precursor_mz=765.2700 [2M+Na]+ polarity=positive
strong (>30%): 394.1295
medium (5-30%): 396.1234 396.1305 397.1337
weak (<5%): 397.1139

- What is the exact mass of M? 371.1401
- What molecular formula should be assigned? C20H22ClN3O2
- Total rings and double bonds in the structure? 11
- Instrument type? Bruker timsTOF Pro 2
- Energy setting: 60 eV
- CCS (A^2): 278.5
